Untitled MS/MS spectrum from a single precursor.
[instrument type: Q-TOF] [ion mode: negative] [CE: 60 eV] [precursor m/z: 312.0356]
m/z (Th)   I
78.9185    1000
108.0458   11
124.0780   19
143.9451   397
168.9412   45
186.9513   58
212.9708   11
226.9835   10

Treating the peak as [M-H]- leaves a neutral of 312.0356 + 1.0073 = 313.0429 Da.
Allowing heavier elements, C12H16BrN3O2 fits at +0.9 ppm (RDBE 6).
Main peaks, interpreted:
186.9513 C5H4BrN2O-, loss of C7H11NO
168.9412 C5H2BrN2-, loss of C7H13NO2
143.9451 C4H3BrN-, loss of C8H12N2O2
78.9185 Br-, loss of C12H15N3O2; bromide
Give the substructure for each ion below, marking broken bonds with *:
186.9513 *N(*)C(=O)c1cc(Br)c[nH]1
143.9451 *c1cc(Br)c[nH]1
Conclusion: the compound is CC1CCC(C(N)=O)CN1C(=O)c1cc(Br)c[nH]1, formula C12H16BrN3O2.
